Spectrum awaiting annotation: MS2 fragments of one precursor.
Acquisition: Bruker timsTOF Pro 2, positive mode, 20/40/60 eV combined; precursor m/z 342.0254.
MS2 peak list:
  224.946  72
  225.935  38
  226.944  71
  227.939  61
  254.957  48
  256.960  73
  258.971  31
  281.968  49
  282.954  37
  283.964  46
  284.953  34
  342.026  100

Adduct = [M+H]+
Formula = C13H13BrFN3O2
Smiles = CC(C)NC(=O)Cc1nc2cc(F)c(Br)cc2c(=O)[nH]1
